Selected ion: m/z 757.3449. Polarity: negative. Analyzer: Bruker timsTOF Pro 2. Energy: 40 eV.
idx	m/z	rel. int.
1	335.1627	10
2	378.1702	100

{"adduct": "[2M-H]-", "formula": "C19H21N7O2", "smiles": "CCc1nc(-c2ccc(C(=O)N3CCc4c(cnn4C)C3C(N)=O)cc2)n[nH]1", "name": "5-[4-(5-ethyl-1H-1,2,4-triazol-3-yl)benzoyl]-1-methyl-1H,4H,5H,6H,7H-pyrazolo[4,3-c]pyridine-4-carboxamide"}
